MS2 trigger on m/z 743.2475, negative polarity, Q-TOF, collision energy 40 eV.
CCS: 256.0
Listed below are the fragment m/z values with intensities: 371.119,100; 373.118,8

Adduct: [2M-H]-
Formula: C18H20N4O3S
